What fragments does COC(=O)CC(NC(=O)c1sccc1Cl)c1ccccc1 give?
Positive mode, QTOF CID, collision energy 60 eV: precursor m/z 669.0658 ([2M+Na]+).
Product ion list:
mass  I(rel)
70.9943  0.36
105.0709  0.24
121.0646  1.00
224.0744  0.28
CCS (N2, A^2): 239.5
